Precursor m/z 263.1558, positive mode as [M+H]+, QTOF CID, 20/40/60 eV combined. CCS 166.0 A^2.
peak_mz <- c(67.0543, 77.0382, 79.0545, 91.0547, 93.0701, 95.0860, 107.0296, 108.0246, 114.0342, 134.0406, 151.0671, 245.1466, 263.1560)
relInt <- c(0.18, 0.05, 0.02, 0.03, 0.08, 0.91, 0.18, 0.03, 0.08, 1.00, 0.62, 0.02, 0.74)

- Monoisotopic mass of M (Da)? 262.1481
- Proposed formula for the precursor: C15H20FN2O+
- Note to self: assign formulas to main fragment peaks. 151.0671 C8H8FN2+, 134.0406 C8H5FN+, 107.0296 C7H4F+, 95.0860 C7H11+, 67.0543 C5H7+
- Propose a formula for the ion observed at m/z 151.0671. C8H8FN2+
- Which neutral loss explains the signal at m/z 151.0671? C7H12O
- Do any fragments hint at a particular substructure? 91.0547 = benzyl/tropylium; 77.0382 = phenyl
- What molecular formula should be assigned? C15H19FN2O
- What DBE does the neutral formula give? 7
- What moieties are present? alcohol; secondary amine; nitrile; benzene ring; aryl fluoride
- Which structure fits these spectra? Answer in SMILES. N#Cc1cc(CNC2CCCCC2CO)ccc1F
